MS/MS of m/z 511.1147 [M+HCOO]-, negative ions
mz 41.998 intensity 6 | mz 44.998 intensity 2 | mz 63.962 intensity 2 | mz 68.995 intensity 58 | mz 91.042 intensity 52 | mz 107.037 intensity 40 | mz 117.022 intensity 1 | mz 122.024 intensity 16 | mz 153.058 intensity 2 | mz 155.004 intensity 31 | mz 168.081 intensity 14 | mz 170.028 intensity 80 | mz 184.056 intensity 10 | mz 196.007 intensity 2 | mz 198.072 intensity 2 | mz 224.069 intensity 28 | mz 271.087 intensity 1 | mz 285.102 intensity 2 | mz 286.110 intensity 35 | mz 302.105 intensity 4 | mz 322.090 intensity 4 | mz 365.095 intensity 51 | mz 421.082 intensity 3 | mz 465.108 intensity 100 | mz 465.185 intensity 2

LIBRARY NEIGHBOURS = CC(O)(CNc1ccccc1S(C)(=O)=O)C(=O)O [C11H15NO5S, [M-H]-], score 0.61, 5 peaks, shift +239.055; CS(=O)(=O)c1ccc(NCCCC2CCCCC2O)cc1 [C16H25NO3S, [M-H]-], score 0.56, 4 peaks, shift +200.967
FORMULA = C22H21F3N2O4S
FRAGMENTS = 465.108 C22H20F3N2O4S-, 224.069 C12H9F3N-, 170.028 C7H8NO2S-, 168.081 C12H10N-, 155.004 C6H5NO2S-, 91.042 C6H5N-, 68.995 CF3-, 41.998 CNO-
CLASS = Anilides
NAME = Esaxerenone
SMILES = Cc1c(C(=O)Nc2ccc(S(C)(=O)=O)cc2)cn(CCO)c1-c1ccccc1C(F)(F)F
INSTRUMENT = Orbitrap ID-X, MSn scans merged into one pseudo-MS2
COLLISION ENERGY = NCE 15/20/40/60 merged
